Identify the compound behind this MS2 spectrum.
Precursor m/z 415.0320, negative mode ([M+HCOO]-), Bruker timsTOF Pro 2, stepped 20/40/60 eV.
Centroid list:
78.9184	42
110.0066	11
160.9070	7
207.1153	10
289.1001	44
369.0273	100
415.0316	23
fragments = 369.0273 C15H18BrN2O2S-, 289.1001 C15H17N2O2S-, 207.1153 C11H15N2O2-, 110.0066 C5H4NS-, 78.9184 Br-
neutral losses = CH2O2 (formic acid from the adduct) to 369.0273
formula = C15H19BrN2O2S
smiles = O=C(NCc1ccc(Br)s1)NC1C2CCOC2C12CCC2
